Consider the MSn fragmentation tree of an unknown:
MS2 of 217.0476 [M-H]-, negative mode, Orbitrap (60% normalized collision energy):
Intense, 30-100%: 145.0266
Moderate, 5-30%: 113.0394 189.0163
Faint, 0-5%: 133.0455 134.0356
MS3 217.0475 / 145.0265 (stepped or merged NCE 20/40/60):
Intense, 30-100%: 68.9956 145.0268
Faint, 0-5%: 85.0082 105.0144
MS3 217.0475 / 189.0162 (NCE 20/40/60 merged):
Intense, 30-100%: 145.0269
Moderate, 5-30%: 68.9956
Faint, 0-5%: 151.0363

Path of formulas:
C10H8F3O2-, minus C3H4O2 gives C7H4F3-
C10H8F3O2-, minus C2H4 gives C8H4F3O2-
{"formula": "C10H9F3O2", "smiles": "O=C(O)CCc1ccc(C(F)(F)F)cc1"}
